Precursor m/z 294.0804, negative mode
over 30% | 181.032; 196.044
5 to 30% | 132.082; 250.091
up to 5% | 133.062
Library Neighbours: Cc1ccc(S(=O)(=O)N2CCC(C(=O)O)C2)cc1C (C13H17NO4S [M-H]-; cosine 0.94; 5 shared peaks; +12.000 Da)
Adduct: [M-H]-
Candidate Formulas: C14H17NO4S (-0.5 ppm), C12H11F2N5O2 (-1.4 ppm), C15H10FN5O (+2.5 ppm); 37 CHNOPSFCl formulas within 10 ppm
Formula: C14H17NO4S
Groups: carboxylic acid; sulfonamide; benzene ring; pyrrolidine
Smiles: O=C(O)C1CCN(S(=O)(=O)c2ccc3c(c2)CCC3)C1
Instrument: Bruker timsTOF Pro 2
Collision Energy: 40 eV
Ccs: 171.3
